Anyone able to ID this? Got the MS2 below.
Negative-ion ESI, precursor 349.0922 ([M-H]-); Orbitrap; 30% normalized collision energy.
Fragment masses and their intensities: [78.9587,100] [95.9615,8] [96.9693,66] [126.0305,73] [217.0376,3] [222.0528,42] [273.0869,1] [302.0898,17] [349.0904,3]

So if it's [M-H]-, the molecule itself is 349.0922 + 1.0073 = 350.0995 Da.
54 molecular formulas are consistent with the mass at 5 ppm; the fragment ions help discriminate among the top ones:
C12H19ClN4O6 +0.5 ppm, 85%
C11H19N4O7P +1.0 ppm, 100%
C10H21ClF2N4O3S +1.1 ppm, 76%
C9H21F2N4O4PS +1.6 ppm, 99%
C12H15N8O3P -2.8 ppm, 71%
Highest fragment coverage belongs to C11H19N4O7P, which deviates by +1.0 ppm and has RDBE 5.
Interpretation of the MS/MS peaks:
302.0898 C11H17N3O5P-, loss of HNO2
222.0528 C9H8N3O4-, loss of C2H10NO3P
217.0376 C7H10N2O4P-, loss of C4H8N2O3
126.0305 C4H4N3O2-, loss of C7H14NO5P
96.9693 H2O4P-, loss of C11H16N4O3; dihydrogen phosphate
95.9615 HO4P-, loss of C11H17N4O3
78.9587 O3P-, loss of C11H18N4O4; metaphosphate
Substructure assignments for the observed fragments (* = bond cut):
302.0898 *c1cnc(C)n1CC(CN1CCOCC1)OP(=O)(O)O
217.0376 *CC(Cn1c(*)cnc1C)OP(=O)(O)O
126.0305 *n1c([N+](=O)[O-])cnc1C
96.9693 *OP(=O)(O)O
The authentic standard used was Dextrorotation nimorazole phosphate ester, C11H19N4O7P, SMILES c1(C)ncc([N+](=O)[O-])n1CC(CN1CCOCC1)OP(=O)(O)O.
